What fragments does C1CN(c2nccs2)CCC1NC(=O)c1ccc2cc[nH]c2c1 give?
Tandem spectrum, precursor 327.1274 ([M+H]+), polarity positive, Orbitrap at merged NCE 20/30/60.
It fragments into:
- High (above 30% of base peak): 144.0439
- Mid (5-30%): 116.0491	134.0596	327.1269
- Low (below 5%): 113.0164
